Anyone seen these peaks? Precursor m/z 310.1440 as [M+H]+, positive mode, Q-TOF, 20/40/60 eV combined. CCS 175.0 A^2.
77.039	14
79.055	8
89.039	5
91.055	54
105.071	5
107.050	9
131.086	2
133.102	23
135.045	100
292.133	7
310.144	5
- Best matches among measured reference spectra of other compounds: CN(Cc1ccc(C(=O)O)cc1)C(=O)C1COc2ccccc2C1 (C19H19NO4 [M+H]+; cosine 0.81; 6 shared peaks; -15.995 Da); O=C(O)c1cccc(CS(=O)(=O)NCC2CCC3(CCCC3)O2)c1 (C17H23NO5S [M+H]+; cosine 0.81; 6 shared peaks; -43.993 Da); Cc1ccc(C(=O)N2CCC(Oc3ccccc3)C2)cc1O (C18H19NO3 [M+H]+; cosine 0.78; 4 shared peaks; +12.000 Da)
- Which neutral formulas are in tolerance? C11H21ClFN5O2 (-0.2 ppm), C19H19NO3 (+0.7 ppm), C11H23N3O5S (+2.9 ppm), C14H25F2NS2 (-9.5 ppm); 32 CHNOPSFCl formulas within 10 ppm
- What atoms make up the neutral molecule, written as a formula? C19H19NO3
- What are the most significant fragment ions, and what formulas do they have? 292.133 C19H18NO2+; 135.045 C8H7O2+; 133.102 C10H13+; 107.050 C7H7O+; 105.071 C8H9+; 91.055 C7H7+; 79.055 C6H7+; 77.039 C6H5+
- Substructures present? carboxylic acid, amide, benzene ring
- Structure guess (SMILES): O=C(CC1(c2ccccc2)CC1)NCc1cccc(C(=O)O)c1
